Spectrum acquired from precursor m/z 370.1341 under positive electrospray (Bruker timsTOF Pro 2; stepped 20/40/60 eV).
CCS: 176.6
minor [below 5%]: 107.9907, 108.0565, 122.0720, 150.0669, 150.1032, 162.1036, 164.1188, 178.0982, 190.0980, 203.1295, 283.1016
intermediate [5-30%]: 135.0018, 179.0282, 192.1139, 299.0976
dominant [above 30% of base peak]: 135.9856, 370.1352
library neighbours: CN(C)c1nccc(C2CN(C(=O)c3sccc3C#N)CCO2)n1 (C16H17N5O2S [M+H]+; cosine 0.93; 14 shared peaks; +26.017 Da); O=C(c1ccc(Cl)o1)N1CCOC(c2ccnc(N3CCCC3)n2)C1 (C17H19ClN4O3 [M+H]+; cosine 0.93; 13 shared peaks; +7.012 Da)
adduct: [M+H]+
formula: C18H19N5O2S
groups: amide; nitrile; morpholine; pyrrolidine; thiophene; pyrimidine
smiles: N#Cc1ccsc1C(=O)N1CCOC(c2ccnc(N3CCCC3)n2)C1
